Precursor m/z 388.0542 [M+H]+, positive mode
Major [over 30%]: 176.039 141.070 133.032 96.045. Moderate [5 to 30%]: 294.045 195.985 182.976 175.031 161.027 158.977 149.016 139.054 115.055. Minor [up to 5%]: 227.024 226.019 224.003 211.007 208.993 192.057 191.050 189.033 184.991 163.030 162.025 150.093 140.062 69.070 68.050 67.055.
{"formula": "C17H19Cl2NO3S", "smiles": "O=C(CC1CCS(=O)(=O)C1)N1CC=C(c2ccc(Cl)c(Cl)c2)CC1", "instrument": "Bruker timsTOF Pro 2", "collision_energy": "60 eV", "ccs": "194.2"}
